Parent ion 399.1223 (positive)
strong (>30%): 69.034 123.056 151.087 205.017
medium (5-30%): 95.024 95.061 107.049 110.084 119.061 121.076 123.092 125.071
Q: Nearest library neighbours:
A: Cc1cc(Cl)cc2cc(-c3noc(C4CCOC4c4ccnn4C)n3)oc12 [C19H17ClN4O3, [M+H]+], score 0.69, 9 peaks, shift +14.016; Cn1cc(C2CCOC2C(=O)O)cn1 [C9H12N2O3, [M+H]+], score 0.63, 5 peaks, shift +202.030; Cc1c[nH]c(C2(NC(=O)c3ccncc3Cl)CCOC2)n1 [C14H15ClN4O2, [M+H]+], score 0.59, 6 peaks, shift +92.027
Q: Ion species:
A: [M+H]+
Q: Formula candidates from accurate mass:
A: C20H19ClN4O3 (+1.1 ppm), C16H23ClF3N2O2P (+3.1 ppm), C15H20Cl2N8O (+3.3 ppm), C15H27O8PS (-3.5 ppm); 186 CHNOPSFCl formulas within 10 ppm
Q: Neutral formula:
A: C20H19ClN4O3
Q: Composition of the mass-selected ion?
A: C20H20ClN4O3+
Q: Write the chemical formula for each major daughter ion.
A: 205.017 C10H6ClN2O+, 151.087 C8H11N2O+, 123.092 C7H11N2+, 123.056 C6H7N2O+, 69.034 C4H5O+
Q: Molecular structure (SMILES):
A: CCn1nccc1C1OCCC1c1nc(-c2cc3cc(Cl)cc(C)c3o2)no1
Q: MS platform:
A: Bruker timsTOF Pro 2
Q: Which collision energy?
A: 40 eV
Q: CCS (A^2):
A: 203.4
